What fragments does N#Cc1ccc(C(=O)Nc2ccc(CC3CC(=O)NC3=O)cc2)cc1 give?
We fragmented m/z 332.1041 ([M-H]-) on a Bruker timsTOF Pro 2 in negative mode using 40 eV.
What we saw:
(70.0294 8)(C3H4NO-) (96.0094 12)(C4H2NO2-)
(98.0247 100)(C4H4NO2-) (102.0351 49)(C7H4N-)
(132.0460 9)(C8H6NO-) (186.0557 10)(C11H8NO2-)
(229.0626 26)(C12H9N2O3-) (234.0799 24)(C15H10N2O-)
(332.1010 2)(C19H14N3O3-)
